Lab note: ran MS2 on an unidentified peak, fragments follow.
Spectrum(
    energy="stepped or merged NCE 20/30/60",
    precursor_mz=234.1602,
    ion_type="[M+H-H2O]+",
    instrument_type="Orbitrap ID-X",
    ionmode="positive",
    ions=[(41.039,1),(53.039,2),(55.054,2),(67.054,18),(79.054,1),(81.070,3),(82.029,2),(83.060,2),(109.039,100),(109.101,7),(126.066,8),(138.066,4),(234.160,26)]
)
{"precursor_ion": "C13H20N3O+", "fragments": "138.066 C6H8N3O+, 126.066 C5H8N3O+, 109.101 C8H13+, 109.039 C5H5N2O+, 81.070 C6H9+, 67.054 C5H7+", "formula": "C13H21N3O2", "smiles": "Cn1cc(C(=O)NCC2(O)CCCCCC2)cn1"}
